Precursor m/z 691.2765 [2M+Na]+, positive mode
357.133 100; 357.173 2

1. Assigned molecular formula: C19H18N4O2
2. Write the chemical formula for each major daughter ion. 357.133 C19H18N4NaO2+
3. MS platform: Bruker timsTOF Pro 2
4. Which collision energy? stepped 20/40/60 eV
5. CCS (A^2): 254.6
